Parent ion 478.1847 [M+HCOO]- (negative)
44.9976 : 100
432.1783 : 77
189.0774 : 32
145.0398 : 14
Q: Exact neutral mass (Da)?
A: 433.1862
Q: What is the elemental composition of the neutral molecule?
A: C22H23N7O3
Q: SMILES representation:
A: Cc1cc(C)n(-c2ccc(=O)n(CCNC(=O)CCn3cnc4ccccc4c3=O)n2)n1
Q: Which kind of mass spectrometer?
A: Orbitrap ID-X
Q: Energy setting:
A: 15% (normalized)
